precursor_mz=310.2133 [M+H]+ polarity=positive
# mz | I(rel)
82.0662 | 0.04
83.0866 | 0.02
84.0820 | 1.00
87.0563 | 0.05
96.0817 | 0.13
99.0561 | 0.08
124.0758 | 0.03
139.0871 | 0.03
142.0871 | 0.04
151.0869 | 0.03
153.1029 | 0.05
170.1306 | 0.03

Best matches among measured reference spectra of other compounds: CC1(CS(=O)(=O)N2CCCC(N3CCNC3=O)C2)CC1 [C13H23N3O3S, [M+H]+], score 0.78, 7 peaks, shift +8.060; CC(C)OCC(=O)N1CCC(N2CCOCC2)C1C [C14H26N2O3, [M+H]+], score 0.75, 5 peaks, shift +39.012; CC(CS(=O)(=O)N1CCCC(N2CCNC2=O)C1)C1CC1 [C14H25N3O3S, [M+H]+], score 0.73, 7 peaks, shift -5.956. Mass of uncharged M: 309.2052. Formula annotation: C16H27N3O3. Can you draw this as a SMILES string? O=C(COC1CCCCC1)N1CCCC(N2CCNC2=O)C1. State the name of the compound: 1-{1-[2-(cyclohexyloxy)acetyl]piperidin-3-yl}imidazolidin-2-one. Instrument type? Bruker timsTOF Pro 2. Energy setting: 60 eV. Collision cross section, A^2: 174.7.
